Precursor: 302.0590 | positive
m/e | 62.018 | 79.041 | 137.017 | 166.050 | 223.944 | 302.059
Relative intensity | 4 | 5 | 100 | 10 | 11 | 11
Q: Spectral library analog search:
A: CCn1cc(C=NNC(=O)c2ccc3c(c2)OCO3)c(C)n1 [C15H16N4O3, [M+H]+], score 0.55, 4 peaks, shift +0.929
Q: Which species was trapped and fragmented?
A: [M+H]+
Q: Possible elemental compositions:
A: C14H11N3O3S (-1.3 ppm), C9H12ClN7OS (+1.6 ppm), C14H9ClFN5 (-4.4 ppm), C14H14ClF2NS (+4.5 ppm); 29 CHNOPSFCl formulas within 5 ppm
Q: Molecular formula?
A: C14H11N3O3S
Q: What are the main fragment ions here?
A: 166.050 C8H8NO3+; 137.017 C6H5N2S+; 79.041 C5H5N+
Q: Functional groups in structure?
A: amide, benzene ring, pyridine
Q: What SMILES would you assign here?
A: O=C(NC(=S)Nc1cccnc1)c1ccc2c(c1)OCO2
Q: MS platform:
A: Orbitrap ID-X
Q: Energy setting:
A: merged NCE 15/20/60
